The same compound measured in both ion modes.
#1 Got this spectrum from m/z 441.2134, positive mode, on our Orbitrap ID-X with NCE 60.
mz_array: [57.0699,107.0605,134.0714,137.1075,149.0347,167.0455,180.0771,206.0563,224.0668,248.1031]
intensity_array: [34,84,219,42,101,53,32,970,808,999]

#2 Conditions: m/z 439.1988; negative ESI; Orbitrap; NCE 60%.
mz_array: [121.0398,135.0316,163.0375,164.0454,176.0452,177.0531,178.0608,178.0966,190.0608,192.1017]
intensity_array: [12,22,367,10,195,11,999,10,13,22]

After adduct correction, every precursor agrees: 440.2061 from 441.2134 as [M+H]+, 440.2061 from 439.1988 as [M-H]-.
Provide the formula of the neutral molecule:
C23H28N4O5
Major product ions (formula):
from the [M+H]+ precursor, 248.1031 C12H14N3O3+; 206.0563 C9H8N3O3+; 180.0771 C8H10N3O2+; 134.0714 C7H8N3+; 57.0699 C4H9+
Report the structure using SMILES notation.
CCCCOC(=O)c1ccc(NC(=O)c2cc3c(=O)n(C)c(=O)n(C)c3n2CCC)cc1
